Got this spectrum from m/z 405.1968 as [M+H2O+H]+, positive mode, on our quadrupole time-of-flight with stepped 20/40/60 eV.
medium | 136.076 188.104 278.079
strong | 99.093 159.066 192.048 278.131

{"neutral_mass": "386.1776", "formula": "C20H26N4O2S", "fragments": "278.131 C14H20N3OS+; 136.076 C8H10NO+; 99.093 C5H11N2+", "smiles": "O=C(NC1CCCOC1)N1CCN(Cc2csc(-c3ccccc3)n2)CC1"}
